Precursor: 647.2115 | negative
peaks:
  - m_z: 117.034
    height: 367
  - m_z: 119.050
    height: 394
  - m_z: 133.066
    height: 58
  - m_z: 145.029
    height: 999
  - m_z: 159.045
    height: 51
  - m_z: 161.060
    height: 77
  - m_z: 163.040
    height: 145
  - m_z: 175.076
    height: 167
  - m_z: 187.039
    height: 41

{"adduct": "[M-H]-", "neutral_mass": "648.2207", "formula": "C35H36O12", "precursor_ion": "C35H35O12-", "class": "Hydroxycinnamic acids and derivatives", "smiles": "CC1CC(OC2OC(COC(=O)C=Cc3ccc(O)cc3)C(OC(=O)C=Cc3ccc(O)cc3)C(O)C2O)Cc2cc(O)cc(O)c21", "name": "feroxin B", "instrument": "Orbitrap ID-X", "collision_energy": "NCE 60%"}
